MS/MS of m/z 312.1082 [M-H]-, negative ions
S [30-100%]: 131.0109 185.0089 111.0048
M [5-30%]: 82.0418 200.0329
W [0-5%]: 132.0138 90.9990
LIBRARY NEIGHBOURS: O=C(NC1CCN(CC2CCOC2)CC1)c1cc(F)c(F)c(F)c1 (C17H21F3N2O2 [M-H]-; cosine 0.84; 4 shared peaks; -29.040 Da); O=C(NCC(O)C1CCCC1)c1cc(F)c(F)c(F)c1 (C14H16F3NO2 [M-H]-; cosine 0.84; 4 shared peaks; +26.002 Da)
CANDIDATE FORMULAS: C13H14F3N5O (+1.4 ppm), C12H21F2NO4S (-1.5 ppm), C8H21ClN7O2P (-9.0 ppm), C12H22Cl2FN3O (+9.8 ppm); 38 CHNOPSFCl formulas within 10 ppm
FORMULA: C13H14F3N5O
NAME: 3-[(1-methyl-1H-1,2,4-triazol-5-yl)methyl]-1-[1-(3,4,5-trifluorophenyl)ethyl]urea
SMILES: CC(NC(=O)NCc1ncnn1C)c1cc(F)c(F)c(F)c1
INSTRUMENT: Bruker timsTOF Pro 2
COLLISION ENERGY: 40 eV
CCS: 167.4
